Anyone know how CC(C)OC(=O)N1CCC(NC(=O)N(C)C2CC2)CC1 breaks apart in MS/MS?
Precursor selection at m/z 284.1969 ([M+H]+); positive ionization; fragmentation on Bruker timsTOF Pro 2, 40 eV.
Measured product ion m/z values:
strong (>30%): 72.081 84.081 98.061 127.087
medium (5-30%): 82.066 99.056 128.071
weak (<5%): 70.066 153.066 224.139
